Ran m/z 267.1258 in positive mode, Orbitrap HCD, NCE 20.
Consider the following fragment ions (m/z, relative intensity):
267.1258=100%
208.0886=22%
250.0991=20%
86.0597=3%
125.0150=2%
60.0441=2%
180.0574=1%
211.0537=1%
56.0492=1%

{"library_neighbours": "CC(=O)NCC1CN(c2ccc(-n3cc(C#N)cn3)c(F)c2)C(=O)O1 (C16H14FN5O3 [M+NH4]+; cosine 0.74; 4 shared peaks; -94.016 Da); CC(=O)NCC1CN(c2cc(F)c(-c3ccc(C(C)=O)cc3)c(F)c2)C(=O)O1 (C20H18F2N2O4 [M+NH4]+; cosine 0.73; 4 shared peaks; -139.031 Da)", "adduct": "[M+H]+", "formula": "C14H19ClN2O", "diagnostic_ions": "125.0150 = chlorobenzyl", "smiles": "CC(=O)NC1CCNC(Cc2ccc(Cl)cc2)C1"}
